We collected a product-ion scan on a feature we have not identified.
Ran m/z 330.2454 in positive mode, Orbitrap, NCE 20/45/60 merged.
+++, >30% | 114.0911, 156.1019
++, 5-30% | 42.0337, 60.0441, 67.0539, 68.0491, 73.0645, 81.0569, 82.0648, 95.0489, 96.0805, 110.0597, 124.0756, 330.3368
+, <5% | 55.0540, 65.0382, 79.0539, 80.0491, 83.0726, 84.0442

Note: [M+H]+ assumed; M = 330.2454 - 1.0073 = 329.2381 Da.
Allowing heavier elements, C17H35NO3Si fits at -1.5 ppm (RDBE 2).
Which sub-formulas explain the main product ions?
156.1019 C8H14NO2+, loss of C9H22OSi
114.0911 C6H12NO+, loss of C11H24O2Si
96.0805 C6H10N+, loss of C11H26O3Si
82.0648 C5H8N+, loss of C12H28O3Si
68.0491 C4H6N+, loss of C13H30O3Si
60.0441 C2H6NO+, loss of C15H30O2Si
42.0337 C2H4N+, loss of C15H32O3Si
Fragment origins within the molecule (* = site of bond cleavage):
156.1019 *C(C=CC)CC(=O)N(C)OC
60.0441 *N(C)OC
Verdict: (R,E)-N-Methoxy-N-methyl-3-((triisopropylsilyl)oxy)hex-4-enamide, formula C17H35NO3Si, SMILES CC=CC(CC(=O)N(C)OC)O[Si](C(C)C)(C(C)C)C(C)C.
